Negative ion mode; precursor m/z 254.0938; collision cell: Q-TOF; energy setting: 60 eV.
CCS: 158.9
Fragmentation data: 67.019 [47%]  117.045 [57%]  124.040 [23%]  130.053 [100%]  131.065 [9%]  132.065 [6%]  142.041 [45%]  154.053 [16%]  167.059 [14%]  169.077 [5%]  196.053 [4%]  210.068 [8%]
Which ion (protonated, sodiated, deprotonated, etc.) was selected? [M-H]-
What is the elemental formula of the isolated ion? C14H12N3O2-
Which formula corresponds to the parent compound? C14H13N3O2
Compute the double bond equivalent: 10
Annotation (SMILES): CN(Cc1nc2ccccc2[nH]1)C(=O)c1ccoc1
What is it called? N-[(1H-1,3-benzodiazol-2-yl)methyl]-N-methylfuran-3-carboxamide
